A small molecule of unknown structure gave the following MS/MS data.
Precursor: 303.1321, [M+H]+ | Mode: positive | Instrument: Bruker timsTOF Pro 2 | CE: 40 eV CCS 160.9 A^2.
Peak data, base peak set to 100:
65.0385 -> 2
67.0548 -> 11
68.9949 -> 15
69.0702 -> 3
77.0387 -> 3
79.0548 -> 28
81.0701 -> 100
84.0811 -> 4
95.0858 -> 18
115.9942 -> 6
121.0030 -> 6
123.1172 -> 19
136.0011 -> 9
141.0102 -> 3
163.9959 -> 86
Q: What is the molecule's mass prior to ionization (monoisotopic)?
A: 302.1242
Q: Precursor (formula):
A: C14H18F3N2O2+
Q: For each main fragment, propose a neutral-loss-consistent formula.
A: 163.9959 C5HF3NO2+; 81.0701 C6H9+; 79.0548 C6H7+
Q: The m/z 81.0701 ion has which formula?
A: C6H9+
Q: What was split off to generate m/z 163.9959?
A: C9H17N
Q: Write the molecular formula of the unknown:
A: C14H17F3N2O2
Q: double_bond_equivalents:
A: 6
Q: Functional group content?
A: amide; trifluoromethyl
Q: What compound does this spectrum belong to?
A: 1-(propan-2-yl)-2-[3-(trifluoromethyl)-1,2-oxazole-4-carbonyl]-2-azaspiro[3.3]heptane
Q: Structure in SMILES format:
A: n1occ(C(=O)N2CC3(CCC3)C2C(C)C)c1C(F)(F)F
